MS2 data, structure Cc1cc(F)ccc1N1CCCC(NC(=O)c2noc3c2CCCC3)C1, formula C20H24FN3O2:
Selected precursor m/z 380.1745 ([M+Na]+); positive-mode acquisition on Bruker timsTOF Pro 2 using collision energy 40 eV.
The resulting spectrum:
  69.071 3 "C5H9+"
  110.990 7
  192.118 100 "C12H15FN+"
  193.113 4 "C11H14FN2+"
  235.127 5
  236.129 11
  270.048 4
CCS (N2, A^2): 200.4
